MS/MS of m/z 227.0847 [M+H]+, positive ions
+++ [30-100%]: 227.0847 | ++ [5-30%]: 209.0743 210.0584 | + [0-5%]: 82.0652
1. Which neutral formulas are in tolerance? C10H14N2O2S (-0.8 ppm), C8H8F2N6 (-1.9 ppm), C5H15ClN6S (+3.0 ppm), C18H10 (-3.7 ppm), C7H12F2N2O4 (+4.0 ppm); 8 CHNOPSFCl formulas within 5 ppm
2. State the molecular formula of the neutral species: C10H14N2O2S
3. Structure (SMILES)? O=C(O)c1csc(CC2CCNCC2)n1
4. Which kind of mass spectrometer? Orbitrap ID-X
5. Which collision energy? 20% (normalized)
